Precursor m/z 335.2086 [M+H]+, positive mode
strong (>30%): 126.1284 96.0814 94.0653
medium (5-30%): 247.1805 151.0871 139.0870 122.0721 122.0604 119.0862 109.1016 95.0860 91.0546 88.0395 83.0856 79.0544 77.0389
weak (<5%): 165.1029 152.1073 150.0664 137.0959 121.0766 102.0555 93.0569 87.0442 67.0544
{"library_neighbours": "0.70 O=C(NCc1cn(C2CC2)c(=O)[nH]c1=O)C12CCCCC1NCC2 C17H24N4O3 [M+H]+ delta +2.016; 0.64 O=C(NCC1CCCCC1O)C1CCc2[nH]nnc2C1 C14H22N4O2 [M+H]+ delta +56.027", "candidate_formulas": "C15H31N2O4P (-2.5 ppm), C17H26N4O3 (+2.5 ppm), C12H26F4N4O2 (+6.4 ppm), C14H30N4O3S (-7.6 ppm); 20 CHNOPSFCl formulas within 10 ppm", "formula": "C17H26N4O3", "fragments": "126.1284 C8H16N+; 122.0721 C6H8N3+; 109.1016 C8H13+; 96.0814 C6H10N+; 94.0653 C6H8N+", "rdbe": "7", "smiles": "COC(=O)C(CC1CCCCC1)NC(=O)C1CCc2[nH]nnc2C1", "instrument": "Bruker timsTOF Pro 2", "collision_energy": "40 eV", "ccs": "189.0"}
